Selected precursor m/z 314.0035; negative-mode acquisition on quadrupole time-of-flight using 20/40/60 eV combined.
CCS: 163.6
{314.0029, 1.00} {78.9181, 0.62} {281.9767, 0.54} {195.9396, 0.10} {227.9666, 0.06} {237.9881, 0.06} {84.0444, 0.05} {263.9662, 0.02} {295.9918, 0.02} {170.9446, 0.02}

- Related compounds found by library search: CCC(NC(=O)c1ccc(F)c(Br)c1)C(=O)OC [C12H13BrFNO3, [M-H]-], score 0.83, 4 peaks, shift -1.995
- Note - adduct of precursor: [M-H]-
- Neutral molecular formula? C12H14BrNO4
- Which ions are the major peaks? 281.9767 C11H9BrNO3-; 195.9396 C7H3BrNO-; 78.9181 Br-
- NEUTRAL_LOSSES: CH4O (methanol) to 281.9767
- What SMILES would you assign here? COc1cc(Br)ccc1C(=O)NCCCC(=O)O
